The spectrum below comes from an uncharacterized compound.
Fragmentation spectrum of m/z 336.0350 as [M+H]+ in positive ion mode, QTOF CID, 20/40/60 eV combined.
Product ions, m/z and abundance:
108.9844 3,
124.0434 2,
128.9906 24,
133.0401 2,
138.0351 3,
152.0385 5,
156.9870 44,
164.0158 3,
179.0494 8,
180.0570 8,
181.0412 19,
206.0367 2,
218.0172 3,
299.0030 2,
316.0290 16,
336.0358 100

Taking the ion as [M+H]+, the neutral mass is 336.0350 - 1.0073 = 335.0277 Da.
Elemental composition C15H8ClF2N3O2 (+1.2 ppm, RDBE 12), picked from 94 formulas within 10 ppm.
Explaining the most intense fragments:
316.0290 C15H8ClFN3O2+, loss of hydrogen fluoride (FH)
180.0570 C8H7FN3O+, loss of C7H2ClFO
128.9906 C6H3ClF+, loss of C9H6FN3O2
108.9844 C6H2Cl+, loss of C9H7F2N3O2
Substructures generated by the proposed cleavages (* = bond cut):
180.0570 *Nc1cc2c(=O)[nH]cnc2cc1F
128.9906 *c1ccc(F)c(Cl)c1
108.9844 *c1ccc(*)c(Cl)c1
Annotated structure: 3-chloro-4-fluoro-N-(7-fluoro-4-oxo-3,4-dihydroquinazolin-6-yl)benzamide (C15H8ClF2N3O2), c12cc(NC(=O)c3ccc(F)c(Cl)c3)c(F)cc1nc[nH]c2=O
